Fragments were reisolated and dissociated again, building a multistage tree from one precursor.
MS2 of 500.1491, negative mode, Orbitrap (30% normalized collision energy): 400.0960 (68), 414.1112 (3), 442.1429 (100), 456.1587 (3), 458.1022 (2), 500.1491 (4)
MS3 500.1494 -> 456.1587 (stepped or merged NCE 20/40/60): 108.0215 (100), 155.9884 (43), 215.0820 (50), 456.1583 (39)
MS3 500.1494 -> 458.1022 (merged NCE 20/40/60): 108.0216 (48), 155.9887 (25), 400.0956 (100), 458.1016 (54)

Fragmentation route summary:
C24H26N3O7S- -(CO2)-> C23H26N3O5S-
C24H26N3O7S- -(C3H6)-> C21H20N3O7S-
- Precursor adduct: [M-H]-
- what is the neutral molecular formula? C24H27N3O7S
- Enter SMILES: c1cc(-c2ncco2)c(OCC(=O)O)cc1N1CCN(S(=O)(=O)c2ccc(OC(C)C)cc2)CC1
- Substance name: Asapiprant
